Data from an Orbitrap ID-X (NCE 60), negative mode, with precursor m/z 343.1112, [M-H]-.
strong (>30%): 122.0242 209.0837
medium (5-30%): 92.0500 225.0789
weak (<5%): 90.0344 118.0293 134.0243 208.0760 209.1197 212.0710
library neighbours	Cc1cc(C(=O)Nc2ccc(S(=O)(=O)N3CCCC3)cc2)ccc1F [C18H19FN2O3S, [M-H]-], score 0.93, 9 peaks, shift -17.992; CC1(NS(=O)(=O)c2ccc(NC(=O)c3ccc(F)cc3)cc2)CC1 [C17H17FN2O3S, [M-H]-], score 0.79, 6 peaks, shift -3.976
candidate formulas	C14H24F3O2PS (-0.6 ppm), C13H20F4N2O2S (+0.9 ppm), C18H20N2O3S (-2.9 ppm), C12H25ClN2O5S (+3.5 ppm); 41 CHNOPSFCl formulas within 5 ppm
formula	C18H20N2O3S
fragments	209.0837 C14H11NO-; 92.0500 C6H6N-
groups	amide, sulfonamide, benzene ring, pyrrolidine
smiles	Cc1cccc(C(=O)Nc2ccc(S(=O)(=O)N3CCCC3)cc2)c1
